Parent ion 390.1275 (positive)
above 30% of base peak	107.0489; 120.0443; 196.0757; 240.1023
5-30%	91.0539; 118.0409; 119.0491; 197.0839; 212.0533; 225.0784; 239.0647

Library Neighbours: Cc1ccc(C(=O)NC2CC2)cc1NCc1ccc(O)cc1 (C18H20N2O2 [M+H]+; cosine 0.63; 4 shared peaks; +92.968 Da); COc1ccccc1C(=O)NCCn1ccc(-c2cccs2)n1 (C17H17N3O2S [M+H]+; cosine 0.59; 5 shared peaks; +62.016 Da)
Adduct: [M+H]+
Formula: C22H19N3O2S
Fragments: 107.0489 C7H7O+; 91.0539 C7H7+
Smiles: COc1ccccc1-c1nc(=Nc2ccccc2)sn1-c1ccccc1OC
Instrument: Orbitrap ID-X
Collision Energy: NCE 60
